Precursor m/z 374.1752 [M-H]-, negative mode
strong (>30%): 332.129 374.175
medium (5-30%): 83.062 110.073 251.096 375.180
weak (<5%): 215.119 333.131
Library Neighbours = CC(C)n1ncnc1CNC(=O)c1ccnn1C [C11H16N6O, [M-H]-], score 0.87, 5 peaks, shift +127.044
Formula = C19H26ClN5O
Fragments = 332.129 C16H19ClN5O-; 251.096 C13H16ClN2O-; 215.119 C13H15N2O-; 110.073 C5H8N3-
Smiles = CC1CCCCN1C(=O)c1ccc(NCc2ncnn2C(C)C)cc1Cl
Name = 3-chloro-4-(2-methylpiperidine-1-carbonyl)-N-{[1-(propan-2-yl)-1H-1,2,4-triazol-5-yl]methyl}aniline
Instrument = Bruker timsTOF Pro 2
Collision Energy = stepped 20/40/60 eV
Ccs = 196.6
